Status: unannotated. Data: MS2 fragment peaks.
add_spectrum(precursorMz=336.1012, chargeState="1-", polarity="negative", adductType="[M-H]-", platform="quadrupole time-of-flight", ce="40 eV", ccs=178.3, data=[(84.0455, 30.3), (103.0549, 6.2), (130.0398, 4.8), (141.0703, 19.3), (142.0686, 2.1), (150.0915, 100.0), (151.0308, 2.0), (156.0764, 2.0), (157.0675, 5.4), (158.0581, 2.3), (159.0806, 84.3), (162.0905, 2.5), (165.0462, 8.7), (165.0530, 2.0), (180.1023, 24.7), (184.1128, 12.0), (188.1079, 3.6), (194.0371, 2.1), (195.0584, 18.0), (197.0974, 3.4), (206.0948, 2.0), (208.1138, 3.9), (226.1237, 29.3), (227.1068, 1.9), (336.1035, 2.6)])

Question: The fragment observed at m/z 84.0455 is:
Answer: C4H6NO-
Question: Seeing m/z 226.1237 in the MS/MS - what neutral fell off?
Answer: C2H3ClO3
Question: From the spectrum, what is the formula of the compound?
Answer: C17H20ClNO4
Question: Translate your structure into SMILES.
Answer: C(=O)(O)C1(C(=O)NCC2(c3ccccc3Cl)CCOCC2)CC1
